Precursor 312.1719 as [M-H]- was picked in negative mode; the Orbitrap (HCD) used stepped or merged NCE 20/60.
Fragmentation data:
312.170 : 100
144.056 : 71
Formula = C18H23N3O2
Smiles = CCOC(=O)c1nc(NC2CCCCCC2)c2ccccc2n1
